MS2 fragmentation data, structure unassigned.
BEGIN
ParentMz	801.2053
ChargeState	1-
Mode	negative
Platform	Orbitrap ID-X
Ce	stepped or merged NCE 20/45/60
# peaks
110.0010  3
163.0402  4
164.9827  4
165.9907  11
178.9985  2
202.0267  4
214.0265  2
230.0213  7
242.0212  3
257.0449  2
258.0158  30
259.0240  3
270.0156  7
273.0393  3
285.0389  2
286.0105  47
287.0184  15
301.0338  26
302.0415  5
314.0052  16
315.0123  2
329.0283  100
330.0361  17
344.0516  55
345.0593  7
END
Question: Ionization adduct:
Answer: [M-H]-
Question: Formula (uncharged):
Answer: C34H42O22
Question: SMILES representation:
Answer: COc1cc(-c2oc3cc(O)c(OC)c(O)c3c(=O)c2OC2OC(COC3OC(CO)C(O)C(O)C3O)C(O)C(O)C2OC2OCC(O)(CO)C2O)ccc1O
Question: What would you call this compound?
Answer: 3-O-[b-D-Apiofuranosyl-(1-2)-[b-D-glucopyranosyl-(
Question: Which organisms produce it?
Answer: Spinacia oleracea
